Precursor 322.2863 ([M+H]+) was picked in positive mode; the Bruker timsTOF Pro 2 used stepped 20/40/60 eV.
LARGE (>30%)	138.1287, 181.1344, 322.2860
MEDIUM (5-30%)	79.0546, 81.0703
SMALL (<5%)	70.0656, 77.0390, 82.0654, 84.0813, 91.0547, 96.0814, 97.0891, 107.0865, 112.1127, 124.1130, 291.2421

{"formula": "C19H35N3O", "smiles": "CC1CC(C)(C)CCC1NC(=O)NC1CC2CCCC(C1)N2C"}
